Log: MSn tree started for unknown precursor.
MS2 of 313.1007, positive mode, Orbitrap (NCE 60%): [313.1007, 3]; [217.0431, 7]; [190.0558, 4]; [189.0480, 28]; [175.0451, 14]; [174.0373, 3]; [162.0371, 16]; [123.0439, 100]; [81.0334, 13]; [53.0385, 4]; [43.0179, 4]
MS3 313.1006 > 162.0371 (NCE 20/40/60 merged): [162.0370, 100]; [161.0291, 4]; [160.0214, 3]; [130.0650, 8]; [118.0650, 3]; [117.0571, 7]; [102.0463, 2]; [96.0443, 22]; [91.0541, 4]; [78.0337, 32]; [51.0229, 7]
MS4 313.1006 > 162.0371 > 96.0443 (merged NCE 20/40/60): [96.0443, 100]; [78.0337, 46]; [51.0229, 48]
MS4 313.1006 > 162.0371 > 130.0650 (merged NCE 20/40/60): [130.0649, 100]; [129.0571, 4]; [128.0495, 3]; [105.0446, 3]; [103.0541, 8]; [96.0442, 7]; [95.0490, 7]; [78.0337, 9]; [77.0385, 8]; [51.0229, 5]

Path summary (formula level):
C17H17N2O2S+ -(C8H9NO2)-> C9H8NS+ -(S)-> C9H8N+
What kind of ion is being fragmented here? [M+H]+
MolecularFormula: C17H16N2O2S
Which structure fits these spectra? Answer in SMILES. Cc1cc(C(=O)NCc2ccnc(-c3ccsc3)c2)c(C)o1
